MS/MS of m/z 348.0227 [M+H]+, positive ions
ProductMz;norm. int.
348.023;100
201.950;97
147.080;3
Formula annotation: C16H14BrNO3. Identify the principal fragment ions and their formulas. 201.950 C6H5BrNO2+; 147.080 C10H11O+. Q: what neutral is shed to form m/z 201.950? C10H10O. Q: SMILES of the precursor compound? Cc1ccc(C(=O)C(C)OC(=O)c2ccc(Br)cn2)cc1. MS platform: Orbitrap ID-X. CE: 20% (normalized).
